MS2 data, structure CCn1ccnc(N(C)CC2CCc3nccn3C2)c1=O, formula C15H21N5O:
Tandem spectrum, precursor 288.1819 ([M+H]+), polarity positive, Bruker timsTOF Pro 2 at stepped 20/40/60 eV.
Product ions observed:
msms = [(288.182,100,"C15H22N5O+"),(135.092,32,"C8H11N2+"),(166.098,25,"C8H12N3O+"),(125.072,15,"C6H9N2O+"),(257.140,13,"C14H17N4O+"),(119.061,8,"C7H7N2+"),(138.067,7,"C6H8N3O+")]
